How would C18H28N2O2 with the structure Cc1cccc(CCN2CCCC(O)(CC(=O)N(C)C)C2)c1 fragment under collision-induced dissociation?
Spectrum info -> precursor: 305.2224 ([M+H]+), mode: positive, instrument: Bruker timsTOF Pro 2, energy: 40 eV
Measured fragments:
Abundant [above 30% of base peak]: 119.0859 [C9H11+] 214.1593 [C15H20N+]. Less abundant [5-30%]: 91.0547 [C7H7+] 152.1073 [C9H14NO+] 242.1547 [C16H20NO+] 117.0702 [C9H9+]. Low abundance [below 5%]: 148.1125 [C10H14N+] 96.0811 [C6H10N+] 72.0450 [C3H6NO+] 287.2122 [C18H27N2O+].
CCS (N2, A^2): 173.1
